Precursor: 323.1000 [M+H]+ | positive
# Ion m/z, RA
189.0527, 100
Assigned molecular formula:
C16H13F3N2O2
Identify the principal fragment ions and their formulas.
189.0527 C9H8F3O+
Please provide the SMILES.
c1cc(OCC(F)(F)F)ccc1Cn1ccc(C)c(C#N)c1=O
Which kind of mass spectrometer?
Bruker timsTOF Pro 2
Energy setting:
20 eV
Collision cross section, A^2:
195.8
